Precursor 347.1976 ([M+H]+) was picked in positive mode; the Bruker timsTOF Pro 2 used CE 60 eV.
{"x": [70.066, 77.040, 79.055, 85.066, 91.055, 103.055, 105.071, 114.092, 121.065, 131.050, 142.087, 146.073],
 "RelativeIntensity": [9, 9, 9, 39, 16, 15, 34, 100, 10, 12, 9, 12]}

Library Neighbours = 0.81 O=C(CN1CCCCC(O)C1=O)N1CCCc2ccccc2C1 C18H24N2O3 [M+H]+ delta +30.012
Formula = C19H26N2O4
Fragments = 146.073 C10H10O+, 131.050 C9H7O+, 121.065 C8H9O+, 114.092 C6H12NO+, 105.071 C8H9+, 103.055 C8H7+, 91.055 C7H7+, 85.066 C5H9O+
Smiles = COc1ccccc1C1(CNC(=O)CN2CCCCC(O)C2=O)CC1
